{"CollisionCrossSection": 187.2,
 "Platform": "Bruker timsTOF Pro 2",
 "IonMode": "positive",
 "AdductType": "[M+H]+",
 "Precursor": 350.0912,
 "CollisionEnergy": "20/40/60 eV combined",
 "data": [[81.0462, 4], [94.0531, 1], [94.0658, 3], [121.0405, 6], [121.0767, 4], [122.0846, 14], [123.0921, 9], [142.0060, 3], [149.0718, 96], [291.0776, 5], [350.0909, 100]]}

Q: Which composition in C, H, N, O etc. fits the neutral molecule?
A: C16H16ClN3O4
Q: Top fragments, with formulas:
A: 149.0718 C8H9N2O+, 123.0921 C7H11N2+, 122.0846 C7H10N2+
Q: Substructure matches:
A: carboxylic acid; amide; benzene ring; pyrazole; aryl chloride
Q: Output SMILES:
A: c1cc(OCC(=O)O)c(Cl)cc1NC(=O)c1cnn2c1CCCC2
